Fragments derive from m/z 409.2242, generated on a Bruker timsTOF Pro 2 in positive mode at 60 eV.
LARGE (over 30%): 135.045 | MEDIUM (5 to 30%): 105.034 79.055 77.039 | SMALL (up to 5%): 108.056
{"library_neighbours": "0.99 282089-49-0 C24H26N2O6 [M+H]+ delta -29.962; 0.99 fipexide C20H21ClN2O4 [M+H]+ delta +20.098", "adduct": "[M+H]+", "formula": "C23H28N4O3", "precursor_ion": "C23H29N4O3+", "fragments": "135.045 C8H7O2+, 105.034 C7H5O+, 79.055 C6H7+, 77.039 C6H5+", "rdbe": "12", "smiles": "c12ccc(CN(C(=O)C3CCN(c4ncccn4)CC3)C3CCCC3)cc1OCO2", "name": "N-[(1,3-dioxaindan-5-yl)methyl]-N-cyclopentyl-1-(pyrimidin-2-yl)piperidine-4-carboxamide"}
